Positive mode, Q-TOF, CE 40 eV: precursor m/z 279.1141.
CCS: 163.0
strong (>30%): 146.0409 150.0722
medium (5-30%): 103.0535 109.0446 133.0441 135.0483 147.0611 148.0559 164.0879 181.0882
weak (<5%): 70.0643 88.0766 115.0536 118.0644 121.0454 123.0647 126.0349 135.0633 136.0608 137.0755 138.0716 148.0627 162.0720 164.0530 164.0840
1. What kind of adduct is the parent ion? [M+H-NH3]+
2. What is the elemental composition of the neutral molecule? C14H18FN3O3
3. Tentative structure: CC(C(=O)NC(N)=O)N1CCOC(c2ccc(F)cc2)C1
